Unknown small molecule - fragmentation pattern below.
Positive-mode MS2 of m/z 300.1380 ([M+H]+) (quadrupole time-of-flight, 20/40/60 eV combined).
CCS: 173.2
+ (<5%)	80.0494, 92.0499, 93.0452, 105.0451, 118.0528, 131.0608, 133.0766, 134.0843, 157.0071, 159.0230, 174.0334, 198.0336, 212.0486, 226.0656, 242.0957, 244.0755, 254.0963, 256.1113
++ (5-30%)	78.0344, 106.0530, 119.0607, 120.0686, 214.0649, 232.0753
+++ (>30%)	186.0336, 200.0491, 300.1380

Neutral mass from [M+H]+: 300.1380 - 1.0073 = 299.1307 Da.
Taking C13H21N3O3S from the 31 candidates at 10 ppm (+1.2 ppm error, RDBE 5).
Given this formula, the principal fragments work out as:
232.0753 C8H14N3O3S+, loss of C5H8
214.0649 C8H12N3O2S+, loss of C5H10O
200.0491 C7H10N3O2S+, loss of C6H12O
186.0336 C6H8N3O2S+, loss of C7H14O
120.0686 C7H8N2+, loss of C6H14NO3S
119.0607 C7H7N2+, loss of C6H15NO3S
106.0530 C6H6N2+, loss of C7H16NO3S
Compound: CC(C)C1CN(c2ccc(S(N)(=O)=O)cn2)CCCO1; Formula: C13H21N3O3S
